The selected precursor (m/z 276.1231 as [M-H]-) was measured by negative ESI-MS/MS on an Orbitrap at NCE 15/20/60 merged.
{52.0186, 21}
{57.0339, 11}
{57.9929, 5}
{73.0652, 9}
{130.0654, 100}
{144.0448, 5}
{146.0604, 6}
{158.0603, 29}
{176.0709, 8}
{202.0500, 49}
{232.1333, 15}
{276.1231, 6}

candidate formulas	C10H20ClN5O2 (-0.6 ppm), C10H19F4NO3 (+1.0 ppm), C6H18F3N7S (+2.6 ppm), C15H19NO4 (-3.7 ppm); 8 CHNOPSFCl formulas within 5 ppm
formula	C15H19NO4
smiles	C(=O)(O)C1(NC(=O)OC(C)(C)C)CCc2ccccc21
